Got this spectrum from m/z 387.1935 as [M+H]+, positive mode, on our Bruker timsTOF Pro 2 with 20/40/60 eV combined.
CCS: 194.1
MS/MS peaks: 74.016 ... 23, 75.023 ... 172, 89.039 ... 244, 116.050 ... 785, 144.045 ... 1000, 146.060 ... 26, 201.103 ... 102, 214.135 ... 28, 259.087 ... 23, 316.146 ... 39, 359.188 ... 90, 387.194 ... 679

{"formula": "C22H22N6O", "groups": "amide, tertiary amine, nitrile, benzene ring", "smiles": "N#Cc1ccc(CN2CCCN(C(=O)c3cccc(-n4ccnn4)c3)CC2)cc1"}
